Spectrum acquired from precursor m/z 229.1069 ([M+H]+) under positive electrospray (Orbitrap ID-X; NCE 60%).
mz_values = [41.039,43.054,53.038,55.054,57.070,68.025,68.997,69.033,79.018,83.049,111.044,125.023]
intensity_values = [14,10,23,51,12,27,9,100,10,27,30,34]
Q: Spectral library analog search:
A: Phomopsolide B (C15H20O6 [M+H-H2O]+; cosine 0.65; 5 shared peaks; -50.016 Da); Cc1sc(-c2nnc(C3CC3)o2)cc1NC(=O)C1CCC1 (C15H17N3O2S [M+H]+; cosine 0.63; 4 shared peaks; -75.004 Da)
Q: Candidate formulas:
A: C9H18F2O2S (+0.3 ppm), C11H16O5 (-0.7 ppm), C12H20S2 (-4.5 ppm); 5 CHNOPSFCl formulas within 5 ppm
Q: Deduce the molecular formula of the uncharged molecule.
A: C11H16O5
Q: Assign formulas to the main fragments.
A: 125.023 C6H5O3+; 111.044 C6H7O2+; 83.049 C5H7O+; 69.033 C4H5O+; 55.054 C4H7+
Q: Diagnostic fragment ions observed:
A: 57.070 = butyl cation
Q: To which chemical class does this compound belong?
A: Pyrans / Pyranones and derivatives
Q: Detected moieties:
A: alcohol; methoxy
Q: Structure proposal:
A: CCCC(O)C(O)c1cc(OC)cc(=O)o1
Q: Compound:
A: (1'S,2'R)-LL-P880gamma
